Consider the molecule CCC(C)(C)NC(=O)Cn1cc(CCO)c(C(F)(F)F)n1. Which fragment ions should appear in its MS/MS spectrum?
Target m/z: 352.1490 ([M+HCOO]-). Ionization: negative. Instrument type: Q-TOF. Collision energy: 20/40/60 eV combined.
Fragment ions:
- Minor, 0-5%: 103.030 [C6H3N2-] 179.044 [C6H6F3N2O-] 193.060 [C7H8F3N2O-]
- Intermediate, 5-30%: 93.046 [C5H5N2-] 123.037 143.043 [C6H5F2N2-] 148.026 [C5H3F3N2-] 163.050 [C6H6F3N2-] 276.132 [C12H17F3N3O-]
- Dominant, 30-100%: 306.144 [C13H19F3N3O2-]
